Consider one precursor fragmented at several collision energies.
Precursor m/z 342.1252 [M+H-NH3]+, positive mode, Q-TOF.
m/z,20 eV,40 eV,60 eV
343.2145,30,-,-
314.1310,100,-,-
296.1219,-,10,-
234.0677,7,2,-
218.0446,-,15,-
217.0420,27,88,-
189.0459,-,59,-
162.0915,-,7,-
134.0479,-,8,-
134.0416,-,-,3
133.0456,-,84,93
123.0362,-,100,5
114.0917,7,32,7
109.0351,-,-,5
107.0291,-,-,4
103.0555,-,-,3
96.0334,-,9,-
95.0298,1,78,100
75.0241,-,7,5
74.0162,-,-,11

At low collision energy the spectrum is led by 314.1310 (C17H17FN3O2+); at high energy, 95.0298 (C6H4F+) takes over.
{"formula": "C18H19FN4O3", "smiles": "NC(=O)C1(NC(=O)c2ccc(=O)n(-c3ccc(F)cc3)n2)CCCCC1"}
